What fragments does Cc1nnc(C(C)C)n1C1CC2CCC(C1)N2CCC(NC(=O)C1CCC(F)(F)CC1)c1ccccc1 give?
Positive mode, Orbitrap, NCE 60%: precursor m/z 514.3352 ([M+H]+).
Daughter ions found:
117.070:999 106.065:684 280.151:298 124.112:104 99.060:54 260.145:53 115.054:50
